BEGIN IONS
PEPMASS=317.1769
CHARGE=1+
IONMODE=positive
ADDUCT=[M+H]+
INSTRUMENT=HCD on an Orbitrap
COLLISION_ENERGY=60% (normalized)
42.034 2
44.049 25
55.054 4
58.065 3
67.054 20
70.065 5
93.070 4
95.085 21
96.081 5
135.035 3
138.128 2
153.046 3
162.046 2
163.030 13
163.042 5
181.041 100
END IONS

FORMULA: C17H21FN4O
FRAGMENTS: 163.030 C8H4FN2O+; 96.081 C6H10N+; 95.085 C7H11+; 67.054 C5H7+; 44.049 C2H6N+
DIAGNOSTIC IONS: 70.065 = pyrrolinium (proline/pyrrolidine immonium)
RDBE: 9
SMILES: [nH]1cnc2c(C(=O)N3CCCC34CCN(C)CC4)cc(F)cc12
